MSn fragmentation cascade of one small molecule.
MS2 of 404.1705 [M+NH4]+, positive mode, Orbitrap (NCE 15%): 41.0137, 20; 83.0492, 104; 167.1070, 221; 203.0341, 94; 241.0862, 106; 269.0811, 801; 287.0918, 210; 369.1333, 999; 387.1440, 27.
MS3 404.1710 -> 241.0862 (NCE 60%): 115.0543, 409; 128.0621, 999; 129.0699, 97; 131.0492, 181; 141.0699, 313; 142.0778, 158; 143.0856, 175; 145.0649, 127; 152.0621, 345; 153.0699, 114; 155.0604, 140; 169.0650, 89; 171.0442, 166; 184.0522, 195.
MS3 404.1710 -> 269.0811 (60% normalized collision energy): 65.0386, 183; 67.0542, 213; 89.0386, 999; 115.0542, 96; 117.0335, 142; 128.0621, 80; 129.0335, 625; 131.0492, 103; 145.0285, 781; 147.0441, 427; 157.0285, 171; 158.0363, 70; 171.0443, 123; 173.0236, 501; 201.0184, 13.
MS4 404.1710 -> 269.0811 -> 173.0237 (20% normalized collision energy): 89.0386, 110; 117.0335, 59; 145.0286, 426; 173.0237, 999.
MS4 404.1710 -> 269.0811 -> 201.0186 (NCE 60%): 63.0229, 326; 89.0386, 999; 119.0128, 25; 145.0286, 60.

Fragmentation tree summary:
C21H26NO7+ -(C6H13NO4)-> C15H13O3+
C21H26NO7+ -(C5H13NO3)-> C16H13O4+ -(C6H8O)-> C10H5O3+
C21H26NO7+ -(C5H13NO3)-> C16H13O4+ -(C5H8)-> C11H5O4+
Write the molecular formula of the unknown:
C21H22O7
Predicted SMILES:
CC=C(C)C(=O)OC(COc1c2occc2cc2ccc(=O)oc12)C(C)(C)O
Title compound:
Tomasin
